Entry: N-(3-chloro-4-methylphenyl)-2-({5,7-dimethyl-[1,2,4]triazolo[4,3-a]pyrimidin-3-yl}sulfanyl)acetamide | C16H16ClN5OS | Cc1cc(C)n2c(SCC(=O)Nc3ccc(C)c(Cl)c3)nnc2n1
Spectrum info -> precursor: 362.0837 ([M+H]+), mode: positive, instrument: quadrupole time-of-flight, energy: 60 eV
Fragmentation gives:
80.0497:7
81.0575:9
93.0448:7
107.0608:24
108.0686:100
134.0720:6
149.0828:11
166.0442:6
193.0550:11
CCS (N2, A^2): 189.2
